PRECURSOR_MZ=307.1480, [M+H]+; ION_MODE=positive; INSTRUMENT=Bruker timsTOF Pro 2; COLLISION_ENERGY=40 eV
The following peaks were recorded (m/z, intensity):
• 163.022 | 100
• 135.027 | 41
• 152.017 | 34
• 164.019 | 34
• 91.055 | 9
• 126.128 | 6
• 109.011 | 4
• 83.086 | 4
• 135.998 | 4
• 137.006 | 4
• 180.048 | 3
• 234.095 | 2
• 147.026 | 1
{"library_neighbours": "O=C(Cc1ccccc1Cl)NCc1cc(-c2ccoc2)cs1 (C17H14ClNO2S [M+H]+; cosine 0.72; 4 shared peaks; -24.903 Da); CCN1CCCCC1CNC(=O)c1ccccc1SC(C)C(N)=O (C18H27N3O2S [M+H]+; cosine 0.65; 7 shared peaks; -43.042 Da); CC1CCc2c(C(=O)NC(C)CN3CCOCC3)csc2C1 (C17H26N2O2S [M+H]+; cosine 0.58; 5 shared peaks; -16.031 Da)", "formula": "C16H22N2O2S", "precursor_ion": "C16H23N2O2S+", "fragments": "164.019 C8H6NOS+; 163.022 C9H7OS+; 152.017 C7H6NOS+; 135.027 C8H7S+; 109.011 C6H5S+", "rdbe": "7", "smiles": "CC(Sc1ccccc1C(=O)NCCC1(C)CC1)C(N)=O", "name": "2-[(1-carbamoylethyl)sulfanyl]-N-[2-(1-methylcyclopropyl)ethyl]benzamide"}
